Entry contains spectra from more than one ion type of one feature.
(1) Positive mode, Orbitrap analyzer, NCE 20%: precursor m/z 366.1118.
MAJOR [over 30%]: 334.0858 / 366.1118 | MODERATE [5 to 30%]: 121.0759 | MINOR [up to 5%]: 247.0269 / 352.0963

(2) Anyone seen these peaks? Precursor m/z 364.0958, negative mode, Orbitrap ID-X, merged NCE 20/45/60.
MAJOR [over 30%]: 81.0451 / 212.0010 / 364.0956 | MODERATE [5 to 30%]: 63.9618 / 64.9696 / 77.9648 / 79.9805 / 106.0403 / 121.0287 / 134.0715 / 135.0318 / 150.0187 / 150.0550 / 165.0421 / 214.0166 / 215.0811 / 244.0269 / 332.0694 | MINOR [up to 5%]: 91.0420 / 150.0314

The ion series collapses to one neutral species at 365.1045 from 366.1118 as [M+H]+, 365.1031 from 364.0958 as [M-H]-.
{"formula": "C16H19N3O5S", "fragments": "from the [M-H]- precursor, 244.0269 C9H10NO5S-, 212.0010 C8H6NO4S-, 134.0715 C7H8N3-, 81.0451 C4H5N2-, 77.9648 NO2S-", "smiles": "COC(=O)c1ccc(OC)c(S(=O)(=O)NC2CCn3nccc3C2)c1"}
